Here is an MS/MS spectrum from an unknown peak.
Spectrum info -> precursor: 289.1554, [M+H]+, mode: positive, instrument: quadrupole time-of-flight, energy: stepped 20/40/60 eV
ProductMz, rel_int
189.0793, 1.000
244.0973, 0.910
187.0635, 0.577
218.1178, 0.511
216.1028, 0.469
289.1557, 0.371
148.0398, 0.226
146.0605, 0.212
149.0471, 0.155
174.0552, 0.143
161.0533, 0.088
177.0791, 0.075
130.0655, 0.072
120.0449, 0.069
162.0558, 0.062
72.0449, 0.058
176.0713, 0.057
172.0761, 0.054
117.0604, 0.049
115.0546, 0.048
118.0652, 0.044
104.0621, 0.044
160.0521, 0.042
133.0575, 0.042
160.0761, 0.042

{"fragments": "244.0973 C14H14NO3+; 218.1178 C13H16NO2+; 216.1028 C13H14NO2+; 189.0793 C11H11NO2+; 187.0635 C11H9NO2+", "neutral_losses": "C2H7N (dimethylamine or ethylamine) to 244.0973", "formula": "C16H20N2O3", "groups": "amide, benzene ring, indole", "smiles": "CCNC(=O)c1cc2c(OCC)cc3c(c2[nH]1)OC(C)C3"}
